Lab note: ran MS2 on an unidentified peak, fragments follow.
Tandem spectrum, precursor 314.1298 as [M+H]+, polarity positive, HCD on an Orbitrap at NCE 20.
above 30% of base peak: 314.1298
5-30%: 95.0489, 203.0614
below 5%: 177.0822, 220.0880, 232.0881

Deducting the [M+H]+ adduct from the precursor gives 314.1298 - 1.0073 = 313.1225 Da.
Elemental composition C17H16FN3O2 (-0.4 ppm, RDBE 11), picked from 20 formulas within 5 ppm.
How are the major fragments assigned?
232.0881 C12H11FN3O+, loss of C5H6O
203.0614 C11H8FN2O+, loss of C6H9NO
95.0489 C6H7O+, loss of C11H10FN3O
Matched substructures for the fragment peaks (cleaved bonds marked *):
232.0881 *CNC(=O)c1cc(-c2ccc(F)cc2)nn1C
203.0614 *C(=O)c1cc(-c2ccc(F)cc2)nn1C
95.0489 *CCc1ccoc1
Hence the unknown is Cn1nc(-c2ccc(F)cc2)cc1C(=O)NCCc1ccoc1, corresponding to C17H16FN3O2.
